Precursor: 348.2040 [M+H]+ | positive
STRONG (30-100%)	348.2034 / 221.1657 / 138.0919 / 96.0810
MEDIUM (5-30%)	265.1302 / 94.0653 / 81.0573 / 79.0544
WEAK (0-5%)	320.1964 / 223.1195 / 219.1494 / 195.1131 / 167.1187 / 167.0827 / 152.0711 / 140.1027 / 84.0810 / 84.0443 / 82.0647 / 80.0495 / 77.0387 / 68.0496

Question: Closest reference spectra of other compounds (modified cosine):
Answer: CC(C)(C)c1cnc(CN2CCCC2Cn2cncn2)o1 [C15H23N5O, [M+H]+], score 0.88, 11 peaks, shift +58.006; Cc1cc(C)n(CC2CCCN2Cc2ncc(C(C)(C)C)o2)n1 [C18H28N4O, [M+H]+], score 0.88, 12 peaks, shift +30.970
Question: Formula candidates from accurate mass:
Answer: C17H25N5O3 (+2.8 ppm), C12H23F2N9O (-7.6 ppm), C14H26F5N3O (-8.3 ppm); 24 CHNOPSFCl formulas within 10 ppm
Question: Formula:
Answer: C17H25N5O3
Question: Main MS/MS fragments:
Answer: 221.1657 C13H21N2O+, 138.0919 C8H12NO+, 96.0810 C6H10N+, 94.0653 C6H8N+, 79.0544 C6H7+
Question: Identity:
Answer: methyl 1-{1-[(5-tert-butyl-1,3-oxazol-2-yl)methyl]piperidin-4-yl}-1H-1,2,3-triazole-4-carboxylate
Question: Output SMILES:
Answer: COC(=O)c1cn(C2CCN(Cc3ncc(C(C)(C)C)o3)CC2)nn1
Question: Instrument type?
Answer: Bruker timsTOF Pro 2
Question: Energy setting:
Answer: stepped 20/40/60 eV
Question: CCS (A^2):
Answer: 190.7
